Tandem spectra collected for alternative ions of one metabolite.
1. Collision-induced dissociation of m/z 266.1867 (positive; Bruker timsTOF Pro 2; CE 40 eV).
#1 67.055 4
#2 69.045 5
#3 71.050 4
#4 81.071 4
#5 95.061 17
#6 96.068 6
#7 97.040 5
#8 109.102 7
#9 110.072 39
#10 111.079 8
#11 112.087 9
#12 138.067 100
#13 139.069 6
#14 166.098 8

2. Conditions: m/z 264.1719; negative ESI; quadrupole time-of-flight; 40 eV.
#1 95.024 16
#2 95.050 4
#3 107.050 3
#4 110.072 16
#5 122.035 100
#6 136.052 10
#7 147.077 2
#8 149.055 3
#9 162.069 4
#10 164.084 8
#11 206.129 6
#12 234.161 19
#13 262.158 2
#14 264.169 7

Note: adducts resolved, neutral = 265.1794 from 266.1867 as [M+H]+; 265.1792 from 264.1719 as [M-H]-.
Question: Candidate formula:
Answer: C14H23N3O2
Question: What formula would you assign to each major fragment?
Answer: from the [M-H]- precursor, 234.161 C13H20N3O-, 164.084 C8H10N3O-, 136.052 C6H6N3O-, 122.035 C5H4N3O-, 110.072 C5H8N3-
Question: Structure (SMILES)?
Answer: Cc1nn(C)cc1NC(=O)C1CCCOC1C(C)C
